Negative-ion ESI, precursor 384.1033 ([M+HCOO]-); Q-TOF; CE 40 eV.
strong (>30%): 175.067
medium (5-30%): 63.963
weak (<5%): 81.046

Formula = C15H18FN3O3S
Smiles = CCNC(=O)CCS(=O)(=O)Cc1ccn(-c2cccc(F)c2)n1
